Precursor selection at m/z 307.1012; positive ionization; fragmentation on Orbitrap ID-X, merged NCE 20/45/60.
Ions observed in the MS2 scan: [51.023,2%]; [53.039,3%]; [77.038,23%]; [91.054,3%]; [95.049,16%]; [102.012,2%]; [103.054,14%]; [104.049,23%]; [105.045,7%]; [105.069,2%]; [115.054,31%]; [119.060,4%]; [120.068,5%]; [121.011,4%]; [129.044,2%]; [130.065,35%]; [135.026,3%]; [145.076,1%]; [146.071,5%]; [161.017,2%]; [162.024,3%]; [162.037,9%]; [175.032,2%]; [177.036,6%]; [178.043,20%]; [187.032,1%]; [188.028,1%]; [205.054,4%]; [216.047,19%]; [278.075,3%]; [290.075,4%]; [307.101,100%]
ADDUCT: [M+H]+
FORMULA: C17H14N4S
GROUPS: thioether; benzene ring
SMILES: C1=C(c2ccccc2)Sc2nnc(-c3ccccc3)n2NC1
